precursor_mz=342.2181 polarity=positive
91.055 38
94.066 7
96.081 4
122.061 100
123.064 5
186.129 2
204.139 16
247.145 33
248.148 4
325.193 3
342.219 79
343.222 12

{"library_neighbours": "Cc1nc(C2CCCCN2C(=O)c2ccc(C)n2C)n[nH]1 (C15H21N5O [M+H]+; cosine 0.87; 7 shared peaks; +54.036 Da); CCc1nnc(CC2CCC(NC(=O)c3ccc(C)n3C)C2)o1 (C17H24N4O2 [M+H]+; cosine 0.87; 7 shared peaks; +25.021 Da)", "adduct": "[M+H]+", "formula": "C20H27N3O2", "precursor_ion": "C20H28N3O2+", "fragments": "247.145 C14H19N2O2+, 204.139 C13H18NO+, 122.061 C7H8NO+, 96.081 C6H10N+, 94.066 C6H8N+, 91.055 C7H7+", "diagnostic_ions": "91.055 = benzyl/tropylium", "groups": "amide; alcohol; tertiary amine; benzene ring; piperidine", "smiles": "Cc1ccc(C(=O)NC2CN(Cc3ccccc3)CCC2CO)n1C", "instrument": "Bruker timsTOF Pro 2", "collision_energy": "stepped 20/40/60 eV", "ccs": "190.7"}
